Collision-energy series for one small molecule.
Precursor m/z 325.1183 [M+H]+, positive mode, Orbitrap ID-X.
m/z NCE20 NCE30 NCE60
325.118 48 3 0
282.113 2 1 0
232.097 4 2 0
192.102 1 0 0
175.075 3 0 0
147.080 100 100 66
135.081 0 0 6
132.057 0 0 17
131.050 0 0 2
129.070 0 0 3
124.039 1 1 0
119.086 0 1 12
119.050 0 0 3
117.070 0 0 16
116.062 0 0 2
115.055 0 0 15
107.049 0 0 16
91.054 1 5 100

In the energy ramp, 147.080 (C10H11O+) starts as the base peak and 91.054 (C7H7+) ends as it.
Determine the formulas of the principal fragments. 147.080 C10H11O+, 132.057 C9H8O+, 119.086 C9H11+, 117.070 C9H9+, 115.055 C9H7+, 107.049 C7H7O+, 91.054 C7H7+
Which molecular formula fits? C18H16N2O4
Best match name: N-[3-(FURAN-2-YL)-1,2-OXAZOL-5-YL]-1-(4-METHOXYPHENYL)CYCLOPROPANE-1-CARBOXAMIDE
Output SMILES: COc1ccc(C2(C(=O)Nc3cc(-c4ccco4)no3)CC2)cc1
